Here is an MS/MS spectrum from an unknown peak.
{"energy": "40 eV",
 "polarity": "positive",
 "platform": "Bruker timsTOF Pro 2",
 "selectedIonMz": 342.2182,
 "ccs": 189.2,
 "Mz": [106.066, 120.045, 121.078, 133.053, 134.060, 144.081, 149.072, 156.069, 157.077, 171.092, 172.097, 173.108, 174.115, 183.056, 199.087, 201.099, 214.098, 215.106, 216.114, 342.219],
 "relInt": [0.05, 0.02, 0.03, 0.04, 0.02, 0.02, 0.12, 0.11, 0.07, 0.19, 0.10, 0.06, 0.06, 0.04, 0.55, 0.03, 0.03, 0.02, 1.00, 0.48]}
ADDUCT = [M+H]+
NEUTRAL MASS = 341.2103
PRECURSOR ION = C20H28N3O2+
FRAGMENTS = 216.114 C12H14N3O+, 199.087 C12H11N2O+, 171.092 C11H11N2+, 157.077 C10H9N2+, 156.069 C10H8N2+
FORMULA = C20H27N3O2
RDBE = 9
GROUPS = amide; alcohol; pyridine; imidazole
SMILES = Cc1c(C(=O)NC(C2CC2)C(C)(C)CO)ccc2cnc(C3CC3)n12
NAME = 3-cyclopropyl-N-(1-cyclopropyl-3-hydroxy-2,2-dimethylpropyl)-5-methylimidazo[1,5-a]pyridine-6-carboxamide
